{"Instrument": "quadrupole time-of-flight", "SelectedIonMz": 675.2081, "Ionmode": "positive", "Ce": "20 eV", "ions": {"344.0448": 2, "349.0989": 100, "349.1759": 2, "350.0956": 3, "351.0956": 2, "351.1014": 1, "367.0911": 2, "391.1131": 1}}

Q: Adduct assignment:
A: [2M+Na]+
Q: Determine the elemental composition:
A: C18H18N2O2S
Q: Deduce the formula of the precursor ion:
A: C36H36N4NaO4S2+
